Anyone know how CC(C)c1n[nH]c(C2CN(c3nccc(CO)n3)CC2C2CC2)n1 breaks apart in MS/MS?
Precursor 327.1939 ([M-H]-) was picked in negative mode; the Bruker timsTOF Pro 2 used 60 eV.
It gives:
94.041 6
105.046 2
108.056 3
120.057 3
123.080 12
136.087 3
149.096 3
158.072 7
160.088 6
172.088 5
173.095 5
174.104 100
176.120 6
188.119 6
190.135 10
281.152 15
311.162 4
Collision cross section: 189.3
